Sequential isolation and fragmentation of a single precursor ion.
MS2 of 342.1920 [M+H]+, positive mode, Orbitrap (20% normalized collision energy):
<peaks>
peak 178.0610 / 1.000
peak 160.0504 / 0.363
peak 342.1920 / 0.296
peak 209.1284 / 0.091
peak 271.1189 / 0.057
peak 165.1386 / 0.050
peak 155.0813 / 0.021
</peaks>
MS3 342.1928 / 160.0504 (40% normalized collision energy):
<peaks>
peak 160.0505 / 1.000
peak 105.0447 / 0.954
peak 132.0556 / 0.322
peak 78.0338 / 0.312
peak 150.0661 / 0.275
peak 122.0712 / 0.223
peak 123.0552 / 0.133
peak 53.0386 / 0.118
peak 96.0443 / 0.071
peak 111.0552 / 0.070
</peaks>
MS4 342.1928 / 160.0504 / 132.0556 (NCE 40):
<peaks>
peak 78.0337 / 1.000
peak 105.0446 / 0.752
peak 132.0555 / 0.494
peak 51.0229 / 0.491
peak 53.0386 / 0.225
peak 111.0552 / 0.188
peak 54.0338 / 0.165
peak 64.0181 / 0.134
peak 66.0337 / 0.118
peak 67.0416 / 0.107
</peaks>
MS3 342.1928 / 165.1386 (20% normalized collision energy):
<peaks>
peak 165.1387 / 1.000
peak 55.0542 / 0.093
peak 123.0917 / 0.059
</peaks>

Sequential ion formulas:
C18H24N5O2+, minus C10H18N2O gives C8H6N3O+, minus CO gives C7H6N3+
C18H24N5O2+, minus C8H7N3O2 gives C10H17N2+
Formula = C18H23N5O2
Smiles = Cc1ccn2ncc(C(=O)N3CCCC(C(=O)NCC4CC4)C3)c2n1
